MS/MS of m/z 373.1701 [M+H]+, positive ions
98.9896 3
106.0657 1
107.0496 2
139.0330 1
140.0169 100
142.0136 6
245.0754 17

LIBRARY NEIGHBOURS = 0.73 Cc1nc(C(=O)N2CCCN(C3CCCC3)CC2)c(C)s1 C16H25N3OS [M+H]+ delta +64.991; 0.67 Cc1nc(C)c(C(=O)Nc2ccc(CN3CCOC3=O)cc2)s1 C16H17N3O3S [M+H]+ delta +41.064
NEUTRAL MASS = 372.1620
FORMULA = C19H24N4O2S
PRECURSOR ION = C19H25N4O2S+
SMILES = CC(=O)N1CCN(Cc2ccc(NC(=O)c3nc(C)sc3C)cc2)CC1
INSTRUMENT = Bruker timsTOF Pro 2
COLLISION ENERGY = 40 eV
CCS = 185.8
